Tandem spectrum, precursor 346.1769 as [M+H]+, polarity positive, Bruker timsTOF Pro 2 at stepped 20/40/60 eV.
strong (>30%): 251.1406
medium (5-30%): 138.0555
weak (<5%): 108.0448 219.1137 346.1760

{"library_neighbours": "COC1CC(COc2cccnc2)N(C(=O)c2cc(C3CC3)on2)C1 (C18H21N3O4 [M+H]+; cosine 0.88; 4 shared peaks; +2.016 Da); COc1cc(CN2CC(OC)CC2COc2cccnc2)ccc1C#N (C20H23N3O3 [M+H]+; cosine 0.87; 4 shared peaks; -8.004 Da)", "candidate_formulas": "C18H23N3O4 (+2.2 ppm), C16H25F2N3OS (+2.8 ppm), C10H28ClN7O2S (-5.1 ppm), C13H29FNO6P (-5.9 ppm), C14H25FN5O2P (-9.8 ppm); 47 CHNOPSFCl formulas within 10 ppm", "formula": "C18H23N3O4", "rdbe": "9", "groups": "amide, methoxy, pyridine, pyrrolidine", "smiles": "CCCc1cc(C(=O)N2CC(OC)CC2COc2cccnc2)no1"}
